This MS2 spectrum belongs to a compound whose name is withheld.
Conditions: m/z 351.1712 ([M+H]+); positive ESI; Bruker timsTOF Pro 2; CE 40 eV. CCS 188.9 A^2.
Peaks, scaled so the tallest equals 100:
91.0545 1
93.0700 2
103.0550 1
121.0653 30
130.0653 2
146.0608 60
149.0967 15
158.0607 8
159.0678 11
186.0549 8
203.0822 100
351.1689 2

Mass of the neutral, [M+H]+ basis: 351.1712 - 1.0073 = 350.1639 Da
55 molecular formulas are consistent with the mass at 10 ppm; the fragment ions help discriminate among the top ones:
C14H22N8OS +0.6 ppm, 100%
C18H23FN2O4 -0.7 ppm, 100%
C21H22N2O3 +2.5 ppm, 100%
Tied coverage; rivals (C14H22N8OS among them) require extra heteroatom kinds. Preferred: C21H22N2O3, +2.5 ppm, RDBE 12.
Fragment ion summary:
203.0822 C11H11N2O2+, loss of C10H12O
186.0549 C11H8NO2+, loss of C10H15NO
159.0678 C10H9NO+, loss of C11H14NO2
158.0607 C10H8NO+, loss of C11H15NO2
149.0967 C10H13O+, loss of C11H10N2O2
146.0608 C9H8NO+, loss of C12H15NO2
121.0653 C8H9O+, loss of C13H14N2O2
Assigned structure CCOc1ccc(C(C)NC(=O)Cn2ccc(=O)c3ccccc32)cc1; molecular formula C21H22N2O3.
